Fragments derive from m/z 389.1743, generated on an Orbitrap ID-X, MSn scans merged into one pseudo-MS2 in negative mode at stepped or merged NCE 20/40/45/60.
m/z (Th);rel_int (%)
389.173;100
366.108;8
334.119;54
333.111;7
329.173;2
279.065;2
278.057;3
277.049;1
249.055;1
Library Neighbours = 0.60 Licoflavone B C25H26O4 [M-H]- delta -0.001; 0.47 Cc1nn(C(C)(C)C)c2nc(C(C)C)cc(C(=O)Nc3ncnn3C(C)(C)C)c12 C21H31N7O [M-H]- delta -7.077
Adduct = [M-H]-
Candidate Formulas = C17H33ClF2O3S (+2.2 ppm), C15H24F2N6O4 (-2.9 ppm), C25H26O4 (-3.9 ppm); 52 CHNOPSFCl formulas within 5 ppm
Formula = C25H26O4
Neutral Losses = C4H8 (butene) to 333.111
Np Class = Shikimates and Phenylpropanoids / Isoflavonoids / Isoflavones
Groups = phenol, benzene ring, prenyl
Smiles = CC(C)=CCc1cc(-c2coc3c(CC=C(C)C)c(O)ccc3c2=O)ccc1O
Name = Erysubin f
Reported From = Erythrina poeppigiana, Erythrina variegata, among others
